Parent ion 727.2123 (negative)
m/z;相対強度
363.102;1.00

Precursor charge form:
[2M-H]-
Which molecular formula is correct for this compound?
C17H20N2O5S
Which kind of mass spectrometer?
Bruker timsTOF Pro 2
Which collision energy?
20 eV
Collision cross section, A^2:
252.2
